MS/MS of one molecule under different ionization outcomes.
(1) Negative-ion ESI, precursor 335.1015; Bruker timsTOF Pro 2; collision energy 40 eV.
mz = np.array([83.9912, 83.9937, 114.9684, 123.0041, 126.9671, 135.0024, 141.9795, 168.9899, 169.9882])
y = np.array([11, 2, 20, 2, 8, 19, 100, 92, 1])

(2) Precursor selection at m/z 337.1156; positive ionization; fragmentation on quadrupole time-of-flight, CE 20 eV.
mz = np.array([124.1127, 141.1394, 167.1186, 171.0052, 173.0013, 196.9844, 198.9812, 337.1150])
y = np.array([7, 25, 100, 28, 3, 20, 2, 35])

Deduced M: 336.1088 from 335.1015 as [M-H]-; 336.1083 from 337.1156 as [M+H]+.
What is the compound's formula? C15H20N4OS2. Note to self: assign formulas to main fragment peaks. from the [M-H]- precursor, 168.9899 C6H5N2S2-, 141.9795 C5H4NS2-. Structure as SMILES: Cc1cc2sc(NC(=O)NC3CCN(C4CC4)CC3)nc2s1. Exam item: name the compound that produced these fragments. 1-(1-cyclopropylpiperidin-4-yl)-3-{5-methylthieno[2,3-d][1,3]thiazol-2-yl}urea.
